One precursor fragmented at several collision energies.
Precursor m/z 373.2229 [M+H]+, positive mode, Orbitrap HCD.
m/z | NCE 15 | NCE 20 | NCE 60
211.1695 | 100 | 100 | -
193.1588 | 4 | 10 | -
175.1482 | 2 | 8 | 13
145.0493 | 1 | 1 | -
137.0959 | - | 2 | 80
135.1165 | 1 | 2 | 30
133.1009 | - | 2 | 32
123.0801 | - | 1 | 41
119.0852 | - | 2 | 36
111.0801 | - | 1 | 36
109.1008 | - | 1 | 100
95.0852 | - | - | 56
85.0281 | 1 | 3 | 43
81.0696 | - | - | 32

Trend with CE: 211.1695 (C13H23O2+) dominant early, 109.1008 (C8H13+) dominant late.
Annotated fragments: 211.1695 C13H23O2+; 193.1588 C13H21O+; 175.1482 C13H19+; 137.0959 C9H13O+; 135.1165 C10H15+; 133.1009 C10H13+; 123.0801 C8H11O+; 119.0852 C9H11+. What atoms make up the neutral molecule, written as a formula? C19H32O7. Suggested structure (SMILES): CC1=C(CCC(C)OC2OC(CO)C(O)C(O)C2O)C(C)(C)CCC1=O. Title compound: Megastigm-5-en-4-one 9-glucoside.
